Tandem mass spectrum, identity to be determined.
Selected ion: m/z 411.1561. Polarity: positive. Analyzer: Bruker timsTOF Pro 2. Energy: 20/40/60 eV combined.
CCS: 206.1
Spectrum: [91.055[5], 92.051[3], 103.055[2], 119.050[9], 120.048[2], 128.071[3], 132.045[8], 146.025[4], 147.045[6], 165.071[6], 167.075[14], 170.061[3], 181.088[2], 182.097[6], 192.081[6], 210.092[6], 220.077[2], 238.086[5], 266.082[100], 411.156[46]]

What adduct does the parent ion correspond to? [M+H]+. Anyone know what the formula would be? C22H22N2O6. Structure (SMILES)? O=C(Nc1cccc(C(=O)N2CCC(O)(C(=O)O)CC2)c1)C1Cc2ccccc2O1.
